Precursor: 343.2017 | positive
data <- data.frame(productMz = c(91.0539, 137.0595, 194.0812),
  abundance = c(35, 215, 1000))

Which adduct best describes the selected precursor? [M+H]+
Empirical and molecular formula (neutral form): C20H26N2O3
PRECURSOR_FORMULA: C20H27N2O3+
Fragment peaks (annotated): 194.0812 C10H12NO3+, 137.0595 C8H9O2+, 91.0539 C7H7+
Q: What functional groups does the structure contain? amide; methoxy; secondary amine; benzene ring
Structure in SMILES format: CCCC(NCc1ccc(OCC(N)=O)c(OC)c1)c1ccccc1
Which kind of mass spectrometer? Orbitrap ID-X
CE: 20% (normalized)
